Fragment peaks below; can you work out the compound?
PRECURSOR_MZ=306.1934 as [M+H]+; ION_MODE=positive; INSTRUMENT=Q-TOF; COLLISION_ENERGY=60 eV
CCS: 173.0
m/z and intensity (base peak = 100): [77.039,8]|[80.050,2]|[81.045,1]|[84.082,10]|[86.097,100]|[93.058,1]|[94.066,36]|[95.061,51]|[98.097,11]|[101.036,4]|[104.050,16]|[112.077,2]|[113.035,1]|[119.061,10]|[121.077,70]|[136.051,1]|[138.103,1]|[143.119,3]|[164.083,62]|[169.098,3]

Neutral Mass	305.1852
Formula	C15H23N5O2
Smiles	O=C(NCC(=O)N1CCCCC1)NC1CCc2[nH]cnc2C1
Name	1-[2-oxo-2-(piperidin-1-yl)ethyl]-3-(4,5,6,7-tetrahydro-1H-1,3-benzodiazol-5-yl)urea
